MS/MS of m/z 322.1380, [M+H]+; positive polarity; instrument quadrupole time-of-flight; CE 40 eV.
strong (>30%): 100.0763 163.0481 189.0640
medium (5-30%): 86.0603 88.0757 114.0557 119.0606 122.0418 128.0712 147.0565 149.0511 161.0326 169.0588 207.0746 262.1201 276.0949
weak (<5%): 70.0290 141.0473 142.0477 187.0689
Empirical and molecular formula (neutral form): C13H18F3N3O3. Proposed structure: O=C(Cn1cc(CCCO)c(C(F)(F)F)n1)N1CCOCC1. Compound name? 2-[4-(3-hydroxypropyl)-3-(trifluoromethyl)-1H-pyrazol-1-yl]-1-(morpholin-4-yl)ethan-1-one.
